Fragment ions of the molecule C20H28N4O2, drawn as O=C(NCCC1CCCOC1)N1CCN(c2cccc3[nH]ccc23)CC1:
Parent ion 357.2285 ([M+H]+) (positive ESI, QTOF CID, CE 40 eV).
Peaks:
+ [up to 5%]: [130.065 [C9H8N+], 145.077 [C9H9N2+], 156.069 [C10H8N2+], 200.119 [C12H14N3+]]
++ [5 to 30%]: [131.063, 157.076 [C10H9N2+], 158.084 [C10H10N2+], 185.108 [C12H13N2+], 228.114 [C13H14N3O+]]
+++ [over 30%]: [159.092 [C10H11N2+], 202.134 [C12H16N3+]]
CCS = 185.6
